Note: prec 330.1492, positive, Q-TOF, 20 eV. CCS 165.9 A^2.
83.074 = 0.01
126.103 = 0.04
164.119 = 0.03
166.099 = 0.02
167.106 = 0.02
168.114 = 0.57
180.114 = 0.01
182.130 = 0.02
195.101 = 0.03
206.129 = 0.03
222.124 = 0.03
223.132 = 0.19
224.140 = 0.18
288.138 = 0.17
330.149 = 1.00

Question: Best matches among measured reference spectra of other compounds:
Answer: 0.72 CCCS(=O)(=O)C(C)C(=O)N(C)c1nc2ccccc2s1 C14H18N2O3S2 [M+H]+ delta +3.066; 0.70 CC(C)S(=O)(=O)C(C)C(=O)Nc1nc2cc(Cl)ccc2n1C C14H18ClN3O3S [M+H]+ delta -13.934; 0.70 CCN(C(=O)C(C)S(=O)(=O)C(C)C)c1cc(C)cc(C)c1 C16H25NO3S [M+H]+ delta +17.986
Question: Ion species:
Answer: [M+H]+
Question: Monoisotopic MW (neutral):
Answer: 329.1409
Question: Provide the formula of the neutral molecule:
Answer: C14H23N3O4S
Question: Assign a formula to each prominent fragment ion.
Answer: 288.138 C12H22N3O3S+; 224.140 C11H18N3O2+; 222.124 C11H16N3O2+; 168.114 C8H14N3O+; 126.103 C6H12N3+
Question: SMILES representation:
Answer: Cc1nc(C2CCCN(C(=O)C(C)S(=O)(=O)C(C)C)C2)no1
